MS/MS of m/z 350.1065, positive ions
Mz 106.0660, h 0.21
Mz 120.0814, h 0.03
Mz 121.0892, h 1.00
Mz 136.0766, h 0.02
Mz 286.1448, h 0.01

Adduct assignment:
[M+H]+
Candidate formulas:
C11H18F3NO8 (+2.2 ppm), C17H19NO5S (+2.4 ppm), C15H16ClF4N3 (+6.7 ppm), C14H21Cl2N3O3 (+9.2 ppm); 86 CHNOPSFCl formulas within 10 ppm
Determine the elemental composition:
C17H19NO5S
What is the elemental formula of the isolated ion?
C17H20NO5S+
Formula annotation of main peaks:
121.0892 C8H11N+, 106.0660 C7H8N+
RDBE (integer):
9
Contained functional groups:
carboxylic acid; aniline nitrogen; sulfonamide; benzene ring
Identify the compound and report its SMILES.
CCOc1ccc(S(=O)(=O)N(CC)c2ccccc2)cc1C(=O)O
Identified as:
2-ethoxy-5-[ethyl(phenyl)sulfamoyl]benzoic acid
Instrument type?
Bruker timsTOF Pro 2
CE:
20 eV
Collision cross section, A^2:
175.1
